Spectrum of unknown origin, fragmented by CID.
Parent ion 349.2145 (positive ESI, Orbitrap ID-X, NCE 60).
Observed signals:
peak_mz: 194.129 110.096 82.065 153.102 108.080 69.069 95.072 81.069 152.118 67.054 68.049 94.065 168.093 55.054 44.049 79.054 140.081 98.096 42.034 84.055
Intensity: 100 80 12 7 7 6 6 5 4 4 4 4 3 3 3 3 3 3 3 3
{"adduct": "[M+H]+", "formula": "C17H25FN6O", "smiles": "CCc1ncnc(N(C)CC2CCN(Cc3noc(C)n3)CC2)c1F"}
